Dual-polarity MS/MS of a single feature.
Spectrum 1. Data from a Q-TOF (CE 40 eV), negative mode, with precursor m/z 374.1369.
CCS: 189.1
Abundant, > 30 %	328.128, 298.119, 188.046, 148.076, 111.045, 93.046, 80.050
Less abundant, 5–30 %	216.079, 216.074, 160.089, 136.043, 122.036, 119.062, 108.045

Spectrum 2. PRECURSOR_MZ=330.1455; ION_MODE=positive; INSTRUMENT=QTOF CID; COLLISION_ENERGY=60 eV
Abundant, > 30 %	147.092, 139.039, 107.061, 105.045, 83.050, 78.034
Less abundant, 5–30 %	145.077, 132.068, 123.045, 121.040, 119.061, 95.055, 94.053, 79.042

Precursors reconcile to 329.1387 from 374.1369 as [M+HCOO]-; 329.1382 from 330.1455 as [M+H]+.
FORMULA: C17H19N3O4
FRAGMENTS: from the [M+H]+ precursor, 147.092 C9H11N2+, 139.039 C7H7O3+, 105.045 C6H5N2+, 83.050 C5H7O+, 78.034 C5H4N+
SMILES: Cc1cc(CO)oc1C(=O)NC1CCCN(c2cccnc2)C1=O
NAME: 5-(hydroxymethyl)-3-methyl-N-[2-oxo-1-(pyridin-3-yl)piperidin-3-yl]furan-2-carboxamide
